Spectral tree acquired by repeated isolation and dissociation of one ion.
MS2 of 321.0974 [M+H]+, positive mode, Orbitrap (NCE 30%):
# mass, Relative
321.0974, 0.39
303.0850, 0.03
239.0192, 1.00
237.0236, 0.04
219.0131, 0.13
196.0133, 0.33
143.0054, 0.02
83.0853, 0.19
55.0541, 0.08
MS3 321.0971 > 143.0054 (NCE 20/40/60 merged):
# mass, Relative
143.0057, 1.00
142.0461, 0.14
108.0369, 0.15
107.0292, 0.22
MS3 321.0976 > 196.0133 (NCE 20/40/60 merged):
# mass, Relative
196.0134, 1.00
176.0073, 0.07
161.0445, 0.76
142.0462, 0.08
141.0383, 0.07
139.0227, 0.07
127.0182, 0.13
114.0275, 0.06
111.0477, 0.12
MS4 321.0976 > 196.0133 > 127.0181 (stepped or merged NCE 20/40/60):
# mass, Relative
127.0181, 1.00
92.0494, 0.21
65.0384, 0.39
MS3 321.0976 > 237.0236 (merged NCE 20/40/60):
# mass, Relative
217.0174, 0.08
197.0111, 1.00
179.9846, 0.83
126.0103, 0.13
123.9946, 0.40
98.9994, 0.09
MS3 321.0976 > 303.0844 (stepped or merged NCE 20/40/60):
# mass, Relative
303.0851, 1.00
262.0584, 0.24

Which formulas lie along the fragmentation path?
C14H17ClF3N2O+ -(C7H11NO)-> C7H6ClF3N+ -(CF3)-> C6H6ClN+
C14H17ClF3N2O+ -(C3H10F2)-> C11H7ClFN2O+
1. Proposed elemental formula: C14H16ClF3N2O
2. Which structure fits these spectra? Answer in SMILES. O=C(Nc1ccc(Cl)c(C(F)(F)F)c1)NC1CCCCC1
